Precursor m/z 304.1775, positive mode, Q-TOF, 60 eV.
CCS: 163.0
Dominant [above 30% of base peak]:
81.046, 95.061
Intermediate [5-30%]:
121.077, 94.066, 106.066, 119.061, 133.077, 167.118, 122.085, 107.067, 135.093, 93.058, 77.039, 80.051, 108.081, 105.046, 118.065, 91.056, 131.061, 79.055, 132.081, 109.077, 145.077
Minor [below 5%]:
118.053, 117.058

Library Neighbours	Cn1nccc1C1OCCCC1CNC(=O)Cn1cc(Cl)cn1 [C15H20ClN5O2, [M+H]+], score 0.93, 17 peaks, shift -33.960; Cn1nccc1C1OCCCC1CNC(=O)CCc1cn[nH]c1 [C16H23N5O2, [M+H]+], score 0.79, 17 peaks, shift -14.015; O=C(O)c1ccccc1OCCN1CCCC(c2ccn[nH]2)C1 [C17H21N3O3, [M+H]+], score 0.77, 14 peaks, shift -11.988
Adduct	[M+H]+
Candidate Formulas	C12H22FN5O3 (-1.5 ppm), C15H21N5O2 (+2.3 ppm), C14H26ClN3O2 (-3.7 ppm), C12H25ClF3N3 (+4.3 ppm); 14 CHNOPSFCl formulas within 10 ppm
Formula	C15H21N5O2
Fragments	167.118 C9H15N2O+; 133.077 C8H9N2+; 121.077 C7H9N2+; 119.061 C7H7N2+; 106.066 C7H8N+; 95.061 C5H7N2+; 94.066 C6H8N+; 81.046 C4H5N2+
Groups	amide, pyrazole
Smiles	Cn1nccc1C1OCCCC1CNC(=O)Cn1cccn1
